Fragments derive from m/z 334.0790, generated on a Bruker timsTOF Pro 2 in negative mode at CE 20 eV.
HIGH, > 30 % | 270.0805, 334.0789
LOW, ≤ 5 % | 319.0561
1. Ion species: [M-H]-
2. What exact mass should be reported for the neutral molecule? 335.0859
3. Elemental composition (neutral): C16H18ClN3OS
4. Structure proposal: CS(=O)C1(CNc2ccc(-c3ccccc3Cl)nn2)CCC1
5. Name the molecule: 6-(2-chlorophenyl)-N-[(1-methanesulfinylcyclobutyl)methyl]pyridazin-3-amine
